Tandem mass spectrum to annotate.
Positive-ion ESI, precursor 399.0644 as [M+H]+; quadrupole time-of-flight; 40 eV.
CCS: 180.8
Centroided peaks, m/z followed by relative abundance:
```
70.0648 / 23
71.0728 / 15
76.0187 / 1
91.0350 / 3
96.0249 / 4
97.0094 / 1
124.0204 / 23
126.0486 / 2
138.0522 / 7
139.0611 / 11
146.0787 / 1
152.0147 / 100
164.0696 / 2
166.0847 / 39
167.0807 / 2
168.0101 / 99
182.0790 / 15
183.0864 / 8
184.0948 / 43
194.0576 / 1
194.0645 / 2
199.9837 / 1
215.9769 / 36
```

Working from [M+H]+: M = 399.0644 - 1.0073 = 398.0571 Da.
formula_candidates=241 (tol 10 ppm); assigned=C14H14F4N2O5S; error=+2.9 ppm; rdbe=7
Fragments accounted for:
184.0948 C7H13F3NO+, loss of C7H2FNO4S
183.0864 C7H12F3NO+, loss of C7H3FNO4S
182.0790 C7H11F3NO+, loss of C7H4FNO4S
166.0847 C7H11F3N+, loss of C7H4FNO5S
138.0522 C5H7F3N+, loss of C9H8FNO5S
71.0728 C4H9N+, loss of C10H6F4NO5S
70.0648 C4H8N+, loss of C10H7F4NO5S
It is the C14H14F4N2O5S compound drawn as c1c(S(=O)(=O)N2CC(C)OC(CC(F)(F)F)C2)c(F)cc2[nH]c(=O)oc12.
Alternative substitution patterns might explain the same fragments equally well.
